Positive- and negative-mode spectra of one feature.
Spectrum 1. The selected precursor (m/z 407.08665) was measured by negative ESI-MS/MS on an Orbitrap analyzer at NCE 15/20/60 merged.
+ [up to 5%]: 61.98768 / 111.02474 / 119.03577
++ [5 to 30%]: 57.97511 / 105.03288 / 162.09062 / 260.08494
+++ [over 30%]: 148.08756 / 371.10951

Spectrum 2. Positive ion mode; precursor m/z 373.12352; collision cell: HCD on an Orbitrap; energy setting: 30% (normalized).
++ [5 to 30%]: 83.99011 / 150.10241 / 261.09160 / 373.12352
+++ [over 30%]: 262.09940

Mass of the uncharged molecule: 372.1172 from 407.08665 as [M+Cl]-, 372.1162 from 373.12352 as [M+H]+.
1. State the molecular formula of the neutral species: C17H17FN6OS
2. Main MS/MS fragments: from the [M+H]+ precursor, 261.09160 C11H13N6S+
3. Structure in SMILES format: CC(C)Cc1cc(-c2nn3c(COc4ccc(F)cc4)nnc3s2)n[nH]1
4. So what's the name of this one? 4-fluorophenyl [6-(3-isobutyl-1H-pyrazol-5-yl)[1,2,4]triazolo[3,4-b][1,3,4]thiadiazol-3-yl]methyl ether
